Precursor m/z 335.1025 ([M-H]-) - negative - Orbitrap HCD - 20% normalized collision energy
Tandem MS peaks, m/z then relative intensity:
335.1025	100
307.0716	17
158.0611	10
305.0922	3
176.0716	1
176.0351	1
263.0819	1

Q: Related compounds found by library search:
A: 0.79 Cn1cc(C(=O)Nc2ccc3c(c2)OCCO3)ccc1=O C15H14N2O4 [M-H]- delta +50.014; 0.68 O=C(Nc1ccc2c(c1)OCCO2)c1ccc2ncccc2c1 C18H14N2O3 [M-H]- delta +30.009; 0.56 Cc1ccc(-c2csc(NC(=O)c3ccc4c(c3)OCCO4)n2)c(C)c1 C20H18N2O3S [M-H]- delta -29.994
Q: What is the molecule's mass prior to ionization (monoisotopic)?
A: 336.1110
Q: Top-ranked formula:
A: C19H16N2O4
Q: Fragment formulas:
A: 307.0716 C17H11N2O4-, 305.0922 C18H13N2O3-, 158.0611 C10H8NO-
Q: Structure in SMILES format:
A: Cn1cc(C(=O)Nc2ccc3c(c2)OCCO3)c2ccccc2c1=O
Q: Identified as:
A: CeMMEC1
